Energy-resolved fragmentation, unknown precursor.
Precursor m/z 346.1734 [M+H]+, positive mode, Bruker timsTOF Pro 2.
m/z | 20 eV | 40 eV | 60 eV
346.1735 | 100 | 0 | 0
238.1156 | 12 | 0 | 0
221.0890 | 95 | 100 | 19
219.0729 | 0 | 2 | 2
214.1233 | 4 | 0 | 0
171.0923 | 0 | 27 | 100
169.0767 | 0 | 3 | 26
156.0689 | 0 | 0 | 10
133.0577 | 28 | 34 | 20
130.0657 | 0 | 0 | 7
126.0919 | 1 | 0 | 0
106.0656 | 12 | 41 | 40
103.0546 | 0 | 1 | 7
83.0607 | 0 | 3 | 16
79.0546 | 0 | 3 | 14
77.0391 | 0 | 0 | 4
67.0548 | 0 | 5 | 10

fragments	238.1156 C12H14F2N3+, 221.0890 C12H11F2N2+, 133.0577 C5H7F2N2+, 106.0656 C7H8N+, 83.0607 C4H7N2+, 79.0546 C6H7+
formula	C19H21F2N3O
smiles	c1cccc(C(Cc2nccn2C(F)F)NC(=O)CC2C=CCC2)c1
